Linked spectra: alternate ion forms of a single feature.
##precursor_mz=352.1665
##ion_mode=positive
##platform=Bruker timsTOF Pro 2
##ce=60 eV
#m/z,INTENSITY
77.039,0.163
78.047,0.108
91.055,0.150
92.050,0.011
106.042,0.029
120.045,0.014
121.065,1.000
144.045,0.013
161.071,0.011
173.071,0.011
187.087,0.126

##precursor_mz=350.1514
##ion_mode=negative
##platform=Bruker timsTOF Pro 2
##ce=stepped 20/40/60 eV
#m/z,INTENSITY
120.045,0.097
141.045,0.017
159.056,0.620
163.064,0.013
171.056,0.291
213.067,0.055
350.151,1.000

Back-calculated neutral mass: 351.1592 from 352.1665 as [M+H]+; 351.1587 from 350.1514 as [M-H]-.
{"formula": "C20H21N3O3", "fragments": "from the [M-H]- precursor, 213.067 C12H9N2O2-, 171.056 C10H7N2O-, 159.056 C9H7N2O-, 120.045 C7H6NO-", "name": "N-[(4-methoxyphenyl)methyl]-4-(4-oxo-3,4-dihydroquinazolin-2-yl)butanamide", "smiles": "COc1ccc(CNC(=O)CCCc2nc3ccccc3c(=O)[nH]2)cc1"}
